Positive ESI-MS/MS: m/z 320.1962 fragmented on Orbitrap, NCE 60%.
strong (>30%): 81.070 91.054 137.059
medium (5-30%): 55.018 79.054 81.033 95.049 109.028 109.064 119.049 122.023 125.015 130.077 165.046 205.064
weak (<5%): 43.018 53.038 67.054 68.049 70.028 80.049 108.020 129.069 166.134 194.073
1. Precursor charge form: [M+H]+
2. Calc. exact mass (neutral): 319.1896
3. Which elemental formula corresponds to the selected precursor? C17H26N3O3+
4. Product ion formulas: 137.059 C8H9O2+; 119.049 C8H7O+; 109.064 C7H9O+; 109.028 C6H5O2+; 95.049 C6H7O+; 91.054 C7H7+; 81.070 C6H9+; 79.054 C6H7+
5. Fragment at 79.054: C6H7+
6. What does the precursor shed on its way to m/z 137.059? C9H17N3O
7. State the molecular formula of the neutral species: C17H25N3O3
8. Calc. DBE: 7
9. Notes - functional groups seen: amide; urea; piperidine; furan
10. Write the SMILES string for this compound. C1CN(C(=O)c2ccoc2CCC)CCC1N1CCCNC1=O
